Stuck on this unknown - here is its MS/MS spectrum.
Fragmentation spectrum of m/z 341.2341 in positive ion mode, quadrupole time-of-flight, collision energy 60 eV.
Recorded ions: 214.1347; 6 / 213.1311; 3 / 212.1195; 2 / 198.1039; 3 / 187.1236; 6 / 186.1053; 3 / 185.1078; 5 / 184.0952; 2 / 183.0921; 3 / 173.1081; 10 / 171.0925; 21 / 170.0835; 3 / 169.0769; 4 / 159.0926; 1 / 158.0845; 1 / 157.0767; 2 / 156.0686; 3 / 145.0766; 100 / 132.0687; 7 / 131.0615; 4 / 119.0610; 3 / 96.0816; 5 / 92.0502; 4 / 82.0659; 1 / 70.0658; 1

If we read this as [M+H]+, the neutral should be 341.2341 - 1.0073 = 340.2268 Da.
Filtering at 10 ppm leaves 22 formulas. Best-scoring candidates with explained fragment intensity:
C20H28N4O +1.5 ppm, 97%
C17H29FN4O2 -1.9 ppm, 15%
C10H26F2N10O +2.7 ppm, 37%
C10H29FN10S -3.9 ppm, 16%
C13H25FN10 +6.0 ppm, 74%
Formula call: C20H28N4O | +1.5 ppm | RDBE 9
Main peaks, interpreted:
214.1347 C13H16N3+, loss of C7H13NO
173.1081 C11H13N2+, loss of C9H16N2O
171.0925 C11H11N2+, loss of C9H18N2O
145.0766 C9H9N2+, loss of C11H20N2O
132.0687 C8H8N2+, loss of C12H21N2O
Answer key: N-(prop-2-en-1-yl)-2-{3-[1-(propan-2-yl)-1H-1,3-benzodiazol-2-yl]piperidin-1-yl}acetamide (C20H28N4O); SMILES C=CCNC(=O)CN1CCCC(c2nc3ccccc3n2C(C)C)C1
Chiral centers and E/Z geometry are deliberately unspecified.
